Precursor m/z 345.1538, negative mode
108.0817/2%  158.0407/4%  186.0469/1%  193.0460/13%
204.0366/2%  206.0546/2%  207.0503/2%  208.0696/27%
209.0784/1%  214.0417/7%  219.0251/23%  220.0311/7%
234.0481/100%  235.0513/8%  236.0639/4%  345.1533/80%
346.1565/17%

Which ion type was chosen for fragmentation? [M-H]-. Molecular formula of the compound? C18H20F2N4O. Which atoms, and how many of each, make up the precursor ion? C18H19F2N4O-. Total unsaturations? 10. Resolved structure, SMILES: Fc1cc(F)ccc1-c1cc(NC(=O)N2CCCC3(CC3)C2)n(C)n1. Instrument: Bruker timsTOF Pro 2. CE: 40 eV. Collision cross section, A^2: 188.2.
